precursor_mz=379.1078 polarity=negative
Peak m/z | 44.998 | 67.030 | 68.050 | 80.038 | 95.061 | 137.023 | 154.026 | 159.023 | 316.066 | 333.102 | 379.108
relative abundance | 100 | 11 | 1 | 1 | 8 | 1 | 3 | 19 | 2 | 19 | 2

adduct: [M+HCOO]-
neutral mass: 334.1100
formula: C15H18N4O3S
fragments: 333.102 C15H17N4O3S-, 159.023 C5H7N2O2S-, 95.061 C5H7N2-, 67.030 C3H3N2-
neutral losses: CH2O2 (formic acid from the adduct) to 333.102
smiles: CCn1cc(S(=O)(=O)N2CCCc3c(C(N)=O)cccc32)cn1
instrument: Orbitrap ID-X, MSn scans merged into one pseudo-MS2
collision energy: NCE 15/20/40/60 merged
